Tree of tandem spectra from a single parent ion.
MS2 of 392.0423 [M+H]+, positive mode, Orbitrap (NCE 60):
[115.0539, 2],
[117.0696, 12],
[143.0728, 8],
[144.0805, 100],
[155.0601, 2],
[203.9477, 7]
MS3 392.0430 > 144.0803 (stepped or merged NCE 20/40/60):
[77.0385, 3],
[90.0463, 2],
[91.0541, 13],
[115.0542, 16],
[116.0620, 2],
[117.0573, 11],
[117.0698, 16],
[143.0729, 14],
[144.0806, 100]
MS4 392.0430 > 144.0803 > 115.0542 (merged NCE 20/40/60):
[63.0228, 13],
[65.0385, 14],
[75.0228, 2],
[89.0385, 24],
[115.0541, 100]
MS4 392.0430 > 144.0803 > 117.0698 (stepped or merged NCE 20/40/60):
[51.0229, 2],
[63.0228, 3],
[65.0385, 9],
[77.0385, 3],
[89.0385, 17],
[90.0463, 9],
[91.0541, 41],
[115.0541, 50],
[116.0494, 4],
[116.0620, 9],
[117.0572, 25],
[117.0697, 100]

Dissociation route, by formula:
C17H19BrN3OS+ -(C7H9BrN2OS)-> C10H10N+ -(CH3N)-> C9H7+
C17H19BrN3OS+ -(C7H9BrN2OS)-> C10H10N+ -(CHN)-> C9H9+
1. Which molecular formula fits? C17H18BrN3OS
2. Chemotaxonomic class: Indoles
3. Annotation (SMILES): CC(C)c1sc(Br)nc1C(=O)NCCc1c[nH]c2ccccc12
